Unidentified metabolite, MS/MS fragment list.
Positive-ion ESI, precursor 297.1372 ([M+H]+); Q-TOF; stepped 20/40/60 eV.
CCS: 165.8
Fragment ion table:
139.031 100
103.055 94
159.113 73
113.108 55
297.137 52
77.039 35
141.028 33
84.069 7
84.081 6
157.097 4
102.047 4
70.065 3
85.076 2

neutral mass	296.1292
precursor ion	C15H22ClN2O2+
fragments	159.113 C7H15N2O2+, 139.031 C8H8Cl+, 113.108 C6H13N2+, 103.055 C8H7+, 77.039 C6H5+
diagnostic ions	77.039 = phenyl
formula	C15H21ClN2O2
rdbe	6
groups	carboxylic acid; tertiary amine; benzene ring; piperazine; aryl chloride
smiles	CC(C(=O)O)N1CCN(C(C)c2ccccc2Cl)CC1
name	2-{4-[1-(2-chlorophenyl)ethyl]piperazin-1-yl}propanoic acid
